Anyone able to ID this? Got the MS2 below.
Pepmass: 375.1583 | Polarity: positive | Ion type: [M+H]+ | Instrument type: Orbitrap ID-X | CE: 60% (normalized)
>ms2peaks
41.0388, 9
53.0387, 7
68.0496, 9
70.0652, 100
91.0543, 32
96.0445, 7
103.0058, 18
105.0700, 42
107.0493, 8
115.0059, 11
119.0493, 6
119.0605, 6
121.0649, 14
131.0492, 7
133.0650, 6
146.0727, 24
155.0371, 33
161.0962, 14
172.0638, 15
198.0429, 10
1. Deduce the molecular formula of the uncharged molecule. C19H23ClN4O2
2. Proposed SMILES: COc1ccccc1C1(CNC(=O)N2CCC(n3cc(Cl)cn3)C2)CC1
